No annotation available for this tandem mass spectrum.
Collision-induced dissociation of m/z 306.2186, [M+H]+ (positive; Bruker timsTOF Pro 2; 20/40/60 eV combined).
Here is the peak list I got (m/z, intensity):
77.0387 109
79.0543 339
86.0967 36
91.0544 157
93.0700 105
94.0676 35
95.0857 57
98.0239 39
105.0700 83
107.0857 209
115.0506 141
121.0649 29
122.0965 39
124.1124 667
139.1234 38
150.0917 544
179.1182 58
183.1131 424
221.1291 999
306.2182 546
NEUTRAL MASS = 305.2103
PRECURSOR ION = C17H28N3O2+
FRAGMENTS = 221.1291 C12H17N2O2+; 150.0917 C9H12NO+; 124.1124 C8H14N+
FORMULA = C17H27N3O2
RDBE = 6
GROUPS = amide, urea, pyrrolidine
SMILES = O=C(CCNC(=O)N1CC2CC=CCC2C1)NC1CCCC1
